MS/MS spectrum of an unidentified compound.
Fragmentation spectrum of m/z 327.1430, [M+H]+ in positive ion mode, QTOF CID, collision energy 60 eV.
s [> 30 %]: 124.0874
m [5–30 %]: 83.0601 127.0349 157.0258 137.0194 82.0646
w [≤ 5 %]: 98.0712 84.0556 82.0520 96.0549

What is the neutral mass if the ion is [M+H]+? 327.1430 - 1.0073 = 326.1357 Da.
At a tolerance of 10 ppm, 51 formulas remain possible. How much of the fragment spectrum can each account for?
C10H23N4O6P +0.6 ppm, 100%
C15H17F3N4O +0.9 ppm, 100%
C13H14N10O +1.6 ppm, 100%
Spectrum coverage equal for C15H17F3N4O and C13H14N10O. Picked C15H17F3N4O, +0.9 ppm, RDBE 8.
Fragment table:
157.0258 C8H4F3+, loss of C7H14N4O
137.0194 C8H3F2+, loss of C7H15FN4O
127.0349 C7H5F2+, loss of C8H13FN4O
124.0874 C6H10N3+, loss of C9H8F3NO
98.0712 C4H8N3+, loss of C11H10F3NO
84.0556 C3H6N3+, loss of C12H12F3NO
Fragmentation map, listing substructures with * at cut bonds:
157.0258 *CC(*)c1cc(F)c(F)c(F)c1
124.0874 *c1nnc(C2CC2)n1C
98.0712 *Cc1nnc(*)n1C
84.0556 *c1nnc(*)n1C
The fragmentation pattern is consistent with Cn1c(CNC(CO)c2cc(F)c(F)c(F)c2)nnc1C1CC1, formula C15H17F3N4O.
